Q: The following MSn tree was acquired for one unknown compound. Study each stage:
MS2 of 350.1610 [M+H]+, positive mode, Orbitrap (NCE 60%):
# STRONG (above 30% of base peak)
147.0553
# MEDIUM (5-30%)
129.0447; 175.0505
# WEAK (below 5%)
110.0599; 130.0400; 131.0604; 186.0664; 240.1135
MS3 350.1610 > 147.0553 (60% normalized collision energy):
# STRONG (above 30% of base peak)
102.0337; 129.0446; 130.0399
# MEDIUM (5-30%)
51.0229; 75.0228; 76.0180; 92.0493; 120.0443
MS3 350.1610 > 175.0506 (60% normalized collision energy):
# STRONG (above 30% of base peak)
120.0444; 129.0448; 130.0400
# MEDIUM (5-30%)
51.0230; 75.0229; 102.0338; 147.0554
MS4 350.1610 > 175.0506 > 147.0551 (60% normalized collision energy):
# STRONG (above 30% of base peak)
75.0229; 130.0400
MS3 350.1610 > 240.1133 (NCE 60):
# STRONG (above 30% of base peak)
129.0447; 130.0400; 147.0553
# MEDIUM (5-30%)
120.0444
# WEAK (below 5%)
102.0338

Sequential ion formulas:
C19H20N5O2+ -(C11H13N3O)-> C8H7N2O+
C19H20N5O2+ -(C10H13N3)-> C9H7N2O2+ -(CO)-> C8H7N2O+
C19H20N5O2+ -(C5H6N2O)-> C14H14N3O+
Question: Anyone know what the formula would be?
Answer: C19H19N5O2
Question: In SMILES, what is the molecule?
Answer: Cc1ccc(OC2CCCN(C(=O)c3cnc4ccccc4n3)C2)nn1
